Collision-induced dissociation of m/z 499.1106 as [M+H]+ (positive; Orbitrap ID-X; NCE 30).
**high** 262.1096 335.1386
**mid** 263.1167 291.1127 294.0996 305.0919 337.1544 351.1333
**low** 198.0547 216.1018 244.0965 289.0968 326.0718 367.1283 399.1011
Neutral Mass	498.1032
Formula	C23H22N4O5S2
Smiles	CCOC(=O)C1(C)C=C(Nc2ccc(S(=O)(=O)Nc3nccs3)cc2)C(=O)N1c1ccccc1
